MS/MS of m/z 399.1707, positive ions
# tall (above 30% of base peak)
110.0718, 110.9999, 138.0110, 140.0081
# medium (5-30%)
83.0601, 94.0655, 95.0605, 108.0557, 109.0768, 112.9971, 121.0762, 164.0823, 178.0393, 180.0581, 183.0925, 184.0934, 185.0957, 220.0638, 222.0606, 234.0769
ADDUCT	[M+H]+
NEUTRAL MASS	398.1622
CANDIDATE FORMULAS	C20H25F3N2OS (-1.4 ppm), C19H28Cl2N4O (-1.5 ppm), C20H23ClN6O (+3.1 ppm), C22H23F5O (-8.7 ppm), C30H22O (-9.1 ppm); 122 CHNOPSFCl formulas within 10 ppm
FORMULA	C20H23ClN6O
SMILES	CC(C)c1c(NC2CCN(c3cnn(C)c3)C2=O)cnn1-c1ccc(Cl)cc1
INSTRUMENT	Bruker timsTOF Pro 2
COLLISION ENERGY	60 eV
CCS	205.7
